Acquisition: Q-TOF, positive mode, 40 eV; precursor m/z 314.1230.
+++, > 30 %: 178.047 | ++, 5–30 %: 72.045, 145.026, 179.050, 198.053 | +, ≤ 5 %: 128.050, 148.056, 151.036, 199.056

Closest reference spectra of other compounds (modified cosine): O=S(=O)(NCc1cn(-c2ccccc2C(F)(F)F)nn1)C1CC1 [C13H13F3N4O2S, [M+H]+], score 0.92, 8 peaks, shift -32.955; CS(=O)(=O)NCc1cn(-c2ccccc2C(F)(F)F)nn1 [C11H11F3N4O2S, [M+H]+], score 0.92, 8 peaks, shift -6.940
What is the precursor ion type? [M+H]+
Mass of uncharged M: 313.1150
Proposed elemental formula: C13H14F3N5O
Q: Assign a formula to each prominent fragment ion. 145.026 C7H4F3+; 72.045 C3H6NO+
Top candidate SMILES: CN(C)C(=O)NCc1cn(-c2ccccc2C(F)(F)F)nn1
